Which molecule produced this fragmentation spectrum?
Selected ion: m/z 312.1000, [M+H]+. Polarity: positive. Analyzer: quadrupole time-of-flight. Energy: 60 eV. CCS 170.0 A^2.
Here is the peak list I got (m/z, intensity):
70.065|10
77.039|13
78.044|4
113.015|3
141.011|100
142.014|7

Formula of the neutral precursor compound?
C15H18ClNO4
Molecule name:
ethyl (2R)-1-[2-(2-chloro-4-hydroxyphenyl)acetyl]pyrrolidine-2-carboxylate
Suggested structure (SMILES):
CCOC(=O)C1CCCN1C(=O)Cc1ccc(O)cc1Cl
